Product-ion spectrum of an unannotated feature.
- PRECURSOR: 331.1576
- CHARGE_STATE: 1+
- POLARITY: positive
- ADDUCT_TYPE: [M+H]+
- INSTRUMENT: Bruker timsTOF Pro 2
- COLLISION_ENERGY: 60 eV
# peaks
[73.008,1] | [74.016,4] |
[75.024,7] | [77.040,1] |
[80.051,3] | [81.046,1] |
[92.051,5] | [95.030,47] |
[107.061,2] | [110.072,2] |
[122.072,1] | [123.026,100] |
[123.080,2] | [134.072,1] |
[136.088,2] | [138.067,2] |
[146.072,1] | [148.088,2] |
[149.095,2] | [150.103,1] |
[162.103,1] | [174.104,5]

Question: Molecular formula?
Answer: C17H19FN4O2
Question: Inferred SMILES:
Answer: O=C(NCC1CCC(c2nc(C3CC3)n[nH]2)O1)c1ccccc1F
Question: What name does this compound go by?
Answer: N-{[(2R,5S)-5-(3-cyclopropyl-1H-1,2,4-triazol-5-yl)oxolan-2-yl]methyl}-2-fluorobenzamide
